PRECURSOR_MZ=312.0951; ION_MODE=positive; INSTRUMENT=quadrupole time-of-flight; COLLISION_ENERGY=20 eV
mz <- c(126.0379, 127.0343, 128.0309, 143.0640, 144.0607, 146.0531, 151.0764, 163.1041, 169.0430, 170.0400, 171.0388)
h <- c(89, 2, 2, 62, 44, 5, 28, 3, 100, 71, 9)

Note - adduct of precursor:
[M+H]+
Which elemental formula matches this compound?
C12H17N5OS2
Which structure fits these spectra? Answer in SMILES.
CCCc1nnc(NC(=O)NCc2nc(C)c(C)s2)s1
